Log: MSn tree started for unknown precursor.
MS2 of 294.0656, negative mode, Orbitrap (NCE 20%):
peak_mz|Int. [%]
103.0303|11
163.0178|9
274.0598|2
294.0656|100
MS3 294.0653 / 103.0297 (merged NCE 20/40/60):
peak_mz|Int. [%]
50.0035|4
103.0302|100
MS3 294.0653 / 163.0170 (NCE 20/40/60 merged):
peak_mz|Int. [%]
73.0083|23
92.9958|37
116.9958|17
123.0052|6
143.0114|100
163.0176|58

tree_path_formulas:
C14H8F4N3-, minus C8H5F4N gives C6H3N2-
C14H8F4N3-, minus C7H5N3 gives C7H3F4-
{"adduct": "[M-H]-", "formula": "C14H9F4N3", "smiles": "N#Cc1ccc(NCc2cc(F)cc(C(F)(F)F)c2)cn1"}
